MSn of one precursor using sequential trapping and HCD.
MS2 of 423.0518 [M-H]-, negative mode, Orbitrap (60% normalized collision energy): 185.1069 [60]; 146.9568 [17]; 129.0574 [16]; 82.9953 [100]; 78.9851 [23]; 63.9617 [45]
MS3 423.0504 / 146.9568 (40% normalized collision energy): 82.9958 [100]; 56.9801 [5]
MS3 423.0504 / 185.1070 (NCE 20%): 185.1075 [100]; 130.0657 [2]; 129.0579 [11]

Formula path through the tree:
C18H19N2O4S3-, minus C14H16N2O2S gives C4H3O2S2-
C18H19N2O4S3-, minus C6H6O4S3 gives C12H13N2-
{"formula": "C18H20N2O4S3", "smiles": "O=S1(=O)CC(NCCc2c[nH]c3ccccc23)C(S(=O)(=O)c2cccs2)C1"}
